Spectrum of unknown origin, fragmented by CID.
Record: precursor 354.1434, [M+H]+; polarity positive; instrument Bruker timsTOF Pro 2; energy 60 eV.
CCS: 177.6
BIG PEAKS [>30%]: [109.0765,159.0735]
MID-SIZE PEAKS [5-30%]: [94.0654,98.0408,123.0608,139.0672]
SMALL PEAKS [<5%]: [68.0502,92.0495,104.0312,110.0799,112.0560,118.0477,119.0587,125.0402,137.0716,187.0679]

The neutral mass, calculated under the [M+H]+ assumption, is 354.1434 - 1.0073 = 353.1361 Da.
Accurate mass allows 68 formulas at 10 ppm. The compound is C17H18F3N3O2 (+2.9 ppm, 9 rings plus double bonds).
What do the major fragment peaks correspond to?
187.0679 C8H9F2N2O+, loss of C9H10FNO
125.0402 C7H6FO+, loss of C10H13F2N3O
123.0608 C8H8F+, loss of C9H11F2N3O2
119.0587 C7H7N2+, loss of C10H12F3NO2
112.0560 C6H7FN+, loss of C11H12F2N2O2
109.0765 C6H9N2+, loss of C11H10F3NO2
94.0654 C6H8N+, loss of C11H11F3N2O2
The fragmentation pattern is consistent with Cc1nn(C(F)F)c(C)c1CC(=O)N1CCOc2cccc(F)c2C1, formula C17H18F3N3O2.
